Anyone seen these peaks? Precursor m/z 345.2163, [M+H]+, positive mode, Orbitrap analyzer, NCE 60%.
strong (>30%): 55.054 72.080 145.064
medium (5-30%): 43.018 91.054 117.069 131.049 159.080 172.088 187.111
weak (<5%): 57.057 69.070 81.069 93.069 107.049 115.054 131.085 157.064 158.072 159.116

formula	C20H28N2O3
smiles	Cc1c(C(NC(=O)NC2CCC(O)CC2)C(C)C)oc2ccccc12
